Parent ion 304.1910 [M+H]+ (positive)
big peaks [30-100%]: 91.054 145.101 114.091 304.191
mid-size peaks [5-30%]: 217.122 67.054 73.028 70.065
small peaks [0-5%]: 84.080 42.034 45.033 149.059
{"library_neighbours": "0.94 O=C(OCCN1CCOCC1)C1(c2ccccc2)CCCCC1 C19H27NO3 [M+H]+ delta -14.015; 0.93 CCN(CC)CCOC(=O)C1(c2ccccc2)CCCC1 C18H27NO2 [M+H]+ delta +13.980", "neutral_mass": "303.1834", "candidate_formulas": "C18H25NO3 (+0.9 ppm), C8H23F2N7O3 (+2.2 ppm), C12H26N5O2P (+4.3 ppm); 7 CHNOPSFCl formulas within 5 ppm", "formula": "C18H25NO3", "fragments": "217.122 C14H17O2+; 145.101 C11H13+; 114.091 C6H12NO+; 91.054 C7H7+; 67.054 C5H7+", "neutral_losses": "C4H9NO (morpholine) to 217.122", "rdbe": "7", "smiles": "O=C(OCCN1CCOCC1)C1(c2ccccc2)CCCC1", "instrument": "Orbitrap ID-X", "collision_energy": "NCE 20/30/60 merged"}
